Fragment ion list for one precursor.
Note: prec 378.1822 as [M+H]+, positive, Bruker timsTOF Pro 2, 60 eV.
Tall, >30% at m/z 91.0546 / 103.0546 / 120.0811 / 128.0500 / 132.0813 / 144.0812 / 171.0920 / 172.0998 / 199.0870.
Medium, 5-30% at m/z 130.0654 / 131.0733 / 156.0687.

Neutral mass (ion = [M+H]+): 378.1822 - 1.0073 = 377.1749 Da.
formula_candidates=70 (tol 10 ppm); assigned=C22H23N3O3; error=+2.6 ppm; rdbe=13
Interpreting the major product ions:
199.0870 C12H11N2O+, loss of C10H13NO2
172.0998 C11H12N2+, loss of C11H12NO3
132.0813 C9H10N+, loss of C13H14N2O3
128.0500 C9H6N+, loss of C13H18N2O3
91.0546 C7H7+, loss of C15H17N3O3; benzyl/tropylium
Q: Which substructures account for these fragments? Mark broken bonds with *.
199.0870 *C(=O)c1cnn(-c2ccc(C)cc2)c1C
172.0998 *c1cnn(-c2ccc(C)cc2)c1C
Spectrum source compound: COC(=O)C(Cc1ccccc1)NC(=O)c1cnn(-c2ccc(C)cc2)c1C, C22H23N3O3.
